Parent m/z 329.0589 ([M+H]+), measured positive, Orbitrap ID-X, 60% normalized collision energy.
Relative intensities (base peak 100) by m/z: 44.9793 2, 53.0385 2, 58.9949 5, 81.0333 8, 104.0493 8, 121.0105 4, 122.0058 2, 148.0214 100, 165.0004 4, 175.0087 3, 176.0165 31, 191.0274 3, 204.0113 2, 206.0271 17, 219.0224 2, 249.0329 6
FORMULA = C16H12N2O4S
SMILES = O=C(NCc1ccoc1)c1cnc(-c2ccc3c(c2)OCO3)s1
